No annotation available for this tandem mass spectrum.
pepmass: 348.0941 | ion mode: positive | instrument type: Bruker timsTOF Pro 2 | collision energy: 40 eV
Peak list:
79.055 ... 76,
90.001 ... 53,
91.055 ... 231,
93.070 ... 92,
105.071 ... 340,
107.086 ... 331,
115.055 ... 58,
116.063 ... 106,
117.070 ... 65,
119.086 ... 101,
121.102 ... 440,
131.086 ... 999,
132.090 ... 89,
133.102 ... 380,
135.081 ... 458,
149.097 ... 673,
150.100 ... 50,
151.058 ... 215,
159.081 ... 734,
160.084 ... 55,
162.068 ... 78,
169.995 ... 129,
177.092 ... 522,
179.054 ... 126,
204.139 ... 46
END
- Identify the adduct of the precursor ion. [M+H]+
- Which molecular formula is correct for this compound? C14H21NO5S2
- Suggested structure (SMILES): Cc1cc(C)c(S(=O)(=O)NCCS(C)=O)c(C)c1CC(=O)O
- Which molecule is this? 2-{3-[(2-methanesulfinylethyl)sulfamoyl]-2,4,6-trimethylphenyl}acetic acid
